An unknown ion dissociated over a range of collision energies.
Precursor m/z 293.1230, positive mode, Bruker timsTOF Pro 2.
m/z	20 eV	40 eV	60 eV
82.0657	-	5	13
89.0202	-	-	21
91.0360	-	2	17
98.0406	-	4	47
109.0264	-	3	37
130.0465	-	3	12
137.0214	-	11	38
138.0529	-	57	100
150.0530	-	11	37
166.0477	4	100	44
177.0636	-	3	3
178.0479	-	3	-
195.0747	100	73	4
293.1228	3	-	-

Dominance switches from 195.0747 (C7H10F3N2O+) to 138.0529 (C5H7F3N+) across the collision energy range.
ADDUCT: [M+H]+
FRAGMENTS: 195.0747 C7H10F3N2O+; 166.0477 C6H7F3NO+; 150.0530 C6H7F3N+; 138.0529 C5H7F3N+; 137.0214 C5H4F3O+; 130.0465 C6H6F2N+; 109.0264 C4H4F3+; 91.0360 C4H5F2+
FORMULA: C11H15F3N4O2
SMILES: CCc1nc(CN2CC(C(N)=O)C(C(F)(F)F)C2)no1
